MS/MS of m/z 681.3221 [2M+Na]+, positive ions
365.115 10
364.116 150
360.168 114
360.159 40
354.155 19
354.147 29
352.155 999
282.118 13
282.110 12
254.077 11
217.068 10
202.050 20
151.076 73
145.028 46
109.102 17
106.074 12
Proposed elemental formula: C16H27NO4S. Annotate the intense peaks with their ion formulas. 352.155 C16H27NNaO4S+. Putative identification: N-(1,4-dihydroxy-5,5-dimethylhexan-2-yl)-2,5-dimethylbenzene-1-sulfonamide. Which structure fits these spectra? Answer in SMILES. Cc1ccc(C)c(S(=O)(=O)NC(CO)CC(O)C(C)(C)C)c1. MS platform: Bruker timsTOF Pro 2. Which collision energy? 60 eV. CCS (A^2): 262.2.
